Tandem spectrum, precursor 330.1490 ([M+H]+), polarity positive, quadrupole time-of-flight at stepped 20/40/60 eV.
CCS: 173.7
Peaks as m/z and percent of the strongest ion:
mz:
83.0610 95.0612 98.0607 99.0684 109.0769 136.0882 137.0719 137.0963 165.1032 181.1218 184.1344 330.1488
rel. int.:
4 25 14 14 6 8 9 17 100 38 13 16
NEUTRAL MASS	329.1409
PRECURSOR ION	C14H24N3O4S+
FRAGMENTS	165.1032 C9H13N2O+, 99.0684 C5H9NO+, 95.0612 C5H7N2+
FORMULA	C14H23N3O4S
RDBE	5
GROUPS	sulfonamide, pyrazole
SMILES	Cn1cc(C2OCCCC2NS(=O)(=O)CC2CCCO2)cn1
